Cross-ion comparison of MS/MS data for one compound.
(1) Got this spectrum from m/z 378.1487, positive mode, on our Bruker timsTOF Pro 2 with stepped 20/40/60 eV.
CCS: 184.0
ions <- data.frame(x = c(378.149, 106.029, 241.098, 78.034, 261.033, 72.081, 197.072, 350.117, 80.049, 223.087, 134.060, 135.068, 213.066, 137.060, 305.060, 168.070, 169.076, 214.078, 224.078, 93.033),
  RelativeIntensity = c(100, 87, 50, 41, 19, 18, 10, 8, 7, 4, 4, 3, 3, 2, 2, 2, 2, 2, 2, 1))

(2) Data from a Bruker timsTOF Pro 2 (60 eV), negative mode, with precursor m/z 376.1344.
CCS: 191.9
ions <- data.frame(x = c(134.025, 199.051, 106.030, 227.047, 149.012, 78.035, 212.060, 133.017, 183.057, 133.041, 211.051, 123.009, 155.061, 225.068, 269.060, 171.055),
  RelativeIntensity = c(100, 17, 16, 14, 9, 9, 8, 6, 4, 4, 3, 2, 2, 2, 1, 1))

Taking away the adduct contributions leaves 377.1414 from 378.1487 as [M+H]+; 377.1417 from 376.1344 as [M-H]-.
{"formula": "C18H23N3O4S", "fragments": "from the [M-H]- precursor, 212.060 C12H8N2O2-; 183.057 C11H7N2O-; 106.030 C6H4NO-; 78.035 C5H4N-", "smiles": "CCOc1ccc(NC(=O)c2cccnc2)cc1S(=O)(=O)N(CC)CC"}
